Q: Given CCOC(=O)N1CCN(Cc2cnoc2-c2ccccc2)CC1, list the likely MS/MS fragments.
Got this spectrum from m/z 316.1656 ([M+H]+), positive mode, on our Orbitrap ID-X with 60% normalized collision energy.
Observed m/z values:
small peaks, ≤ 5 %: [87.0913 [C4H11N2+] 91.0538 158.0597 [C10H8NO+]]
mid-size peaks, 5–30 %: [77.0382 [C6H5+] 80.0127 [C4H2NO+] 95.0488 103.0538]
big peaks, > 30 %: [105.0331]
